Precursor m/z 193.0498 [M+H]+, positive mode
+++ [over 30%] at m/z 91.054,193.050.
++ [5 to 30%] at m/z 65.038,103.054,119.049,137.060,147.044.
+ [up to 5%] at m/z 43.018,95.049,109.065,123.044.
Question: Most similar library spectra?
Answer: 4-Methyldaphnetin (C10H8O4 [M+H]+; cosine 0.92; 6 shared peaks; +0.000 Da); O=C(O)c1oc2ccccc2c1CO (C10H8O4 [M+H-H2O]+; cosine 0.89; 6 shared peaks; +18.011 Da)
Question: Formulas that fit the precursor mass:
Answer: C10H8O4 (+1.4 ppm), C8H10F2OS (+2.5 ppm), C7H9FO5 (-4.6 ppm)
Question: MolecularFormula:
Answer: C10H8O4
Question: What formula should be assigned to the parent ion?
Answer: C10H9O4+
Question: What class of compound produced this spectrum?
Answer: Hydroxycoumarins
Question: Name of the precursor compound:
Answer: 4-Methylesculetin
Question: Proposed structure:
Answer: Cc1cc(=O)oc2cc(O)c(O)cc12
Question: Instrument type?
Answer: Orbitrap ID-X
Question: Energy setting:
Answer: NCE 20/45/60 merged
